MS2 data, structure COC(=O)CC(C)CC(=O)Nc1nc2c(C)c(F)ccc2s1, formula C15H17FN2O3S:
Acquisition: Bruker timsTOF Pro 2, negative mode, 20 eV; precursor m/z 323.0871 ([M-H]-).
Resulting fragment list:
m/z 323.088 : 100; 291.061 : 32; 247.072 : 3; 182.008 : 4; 181.024 : 64.
Collision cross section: 179.1
